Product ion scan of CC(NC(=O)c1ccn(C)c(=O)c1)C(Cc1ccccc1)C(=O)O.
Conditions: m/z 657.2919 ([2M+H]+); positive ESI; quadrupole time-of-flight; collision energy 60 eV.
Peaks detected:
strong (>30%): 131.0862 [C10H11+] 136.0398 [C7H6NO2+] 159.0810 [C11H11O+] 179.0820 [C9H11N2O2+] 329.1503 [C18H21N2O4+]
medium (5-30%): 91.0553 [C7H7+] 153.0661 [C7H9N2O2+] 154.0501
weak (<5%): 108.0447 [C6H6NO+] 151.0874 [C8H11N2O+] 311.1391 [C18H19N2O3+]
CCS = 237.2
